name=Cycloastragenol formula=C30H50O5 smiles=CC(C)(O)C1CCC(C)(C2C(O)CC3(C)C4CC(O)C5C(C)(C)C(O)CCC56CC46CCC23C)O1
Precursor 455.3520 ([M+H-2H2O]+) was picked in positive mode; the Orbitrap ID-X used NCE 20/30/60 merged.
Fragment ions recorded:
dominant (above 30% of base peak) | 81.0702 [C6H9+] 107.0858 [C8H11+] 109.1013 [C8H13+] 123.1166 [C9H15+] 143.1072 [C8H15O2+] 147.1171 [C11H15+] 419.3346 437.3452
